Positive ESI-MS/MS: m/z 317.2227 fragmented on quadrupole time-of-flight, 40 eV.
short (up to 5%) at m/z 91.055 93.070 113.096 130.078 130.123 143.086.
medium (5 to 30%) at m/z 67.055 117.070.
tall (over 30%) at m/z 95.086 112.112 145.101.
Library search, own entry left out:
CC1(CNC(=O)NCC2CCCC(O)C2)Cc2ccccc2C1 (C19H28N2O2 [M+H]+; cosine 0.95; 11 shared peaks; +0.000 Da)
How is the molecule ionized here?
[M+H]+
Assigned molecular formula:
C19H28N2O2
Determine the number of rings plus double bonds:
7
What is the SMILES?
O=C(NCCC1Cc2ccccc2C1)NCC1CCCC(O)C1
State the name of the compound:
3-[2-(2,3-dihydro-1H-inden-2-yl)ethyl]-1-[(3-hydroxycyclohexyl)methyl]urea
